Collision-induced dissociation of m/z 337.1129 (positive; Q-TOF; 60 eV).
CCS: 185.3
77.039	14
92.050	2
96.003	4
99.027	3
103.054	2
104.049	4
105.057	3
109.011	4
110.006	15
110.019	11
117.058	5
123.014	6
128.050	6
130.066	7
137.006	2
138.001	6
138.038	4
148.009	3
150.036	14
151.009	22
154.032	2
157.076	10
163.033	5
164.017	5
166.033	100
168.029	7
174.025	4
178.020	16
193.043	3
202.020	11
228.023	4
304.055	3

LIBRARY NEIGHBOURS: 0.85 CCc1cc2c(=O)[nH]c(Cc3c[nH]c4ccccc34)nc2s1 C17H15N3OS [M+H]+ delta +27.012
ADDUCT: [M+H]+
NEUTRAL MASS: 336.1045
CANDIDATE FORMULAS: C14H19ClF2N2O3 (+1.2 ppm), C10H18ClFN8S (+2.5 ppm), C18H16N4OS (+3.4 ppm); 81 CHNOPSFCl formulas within 10 ppm
FORMULA: C18H16N4OS
SMILES: CCc1cc2c(=O)[nH]c(Cc3cnn(-c4ccccc4)c3)nc2s1
